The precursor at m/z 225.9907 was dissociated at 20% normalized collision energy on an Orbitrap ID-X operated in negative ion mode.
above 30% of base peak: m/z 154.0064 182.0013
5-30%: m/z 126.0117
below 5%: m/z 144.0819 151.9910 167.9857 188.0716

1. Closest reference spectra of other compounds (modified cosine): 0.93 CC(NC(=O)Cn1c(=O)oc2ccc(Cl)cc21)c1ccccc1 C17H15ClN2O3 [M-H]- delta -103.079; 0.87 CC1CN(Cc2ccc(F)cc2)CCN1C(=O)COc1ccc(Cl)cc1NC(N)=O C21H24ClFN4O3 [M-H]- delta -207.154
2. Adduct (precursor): [M-H]-
3. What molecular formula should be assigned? C9H6ClNO4
4. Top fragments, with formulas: 182.0013 C8H5ClNO2-, 154.0064 C7H5ClNO-, 126.0117 C6H5ClN-
5. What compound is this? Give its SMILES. O=C(O)Cn1c(=O)oc2ccc(Cl)cc21
